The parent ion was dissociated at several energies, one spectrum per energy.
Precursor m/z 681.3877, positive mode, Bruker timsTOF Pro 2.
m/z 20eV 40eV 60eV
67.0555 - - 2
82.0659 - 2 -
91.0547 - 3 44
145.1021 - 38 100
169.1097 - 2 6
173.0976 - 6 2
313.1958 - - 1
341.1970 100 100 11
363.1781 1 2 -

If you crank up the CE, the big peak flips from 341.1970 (C19H25N4O2+) to 145.1021 (C11H13+).
Q: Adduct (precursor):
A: [2M+H]+
Q: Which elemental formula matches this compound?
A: C19H24N4O2
Q: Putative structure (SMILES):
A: O=C(N1CCC(O)(Cn2ccnn2)C1)C1(Cc2ccccc2)CCC1
